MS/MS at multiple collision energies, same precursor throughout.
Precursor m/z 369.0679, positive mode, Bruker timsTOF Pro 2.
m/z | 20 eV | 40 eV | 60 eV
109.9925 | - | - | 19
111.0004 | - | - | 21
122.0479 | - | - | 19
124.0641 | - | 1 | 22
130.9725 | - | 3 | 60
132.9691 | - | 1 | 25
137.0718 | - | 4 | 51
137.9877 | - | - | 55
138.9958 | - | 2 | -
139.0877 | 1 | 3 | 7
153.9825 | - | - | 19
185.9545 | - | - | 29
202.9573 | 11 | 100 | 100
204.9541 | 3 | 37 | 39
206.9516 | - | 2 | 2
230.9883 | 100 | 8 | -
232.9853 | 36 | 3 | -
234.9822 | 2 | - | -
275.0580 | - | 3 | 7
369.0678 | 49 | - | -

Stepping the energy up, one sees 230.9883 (C9H8ClO3S+) lose its lead to 202.9573 (C7H4ClO3S+).
- What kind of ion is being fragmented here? [M+H]+
- Neutral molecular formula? C16H17ClN2O4S
- In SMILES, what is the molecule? CCS(=O)(=O)c1ccc(Cl)cc1C(=O)N(C)c1ccc(OC)nc1
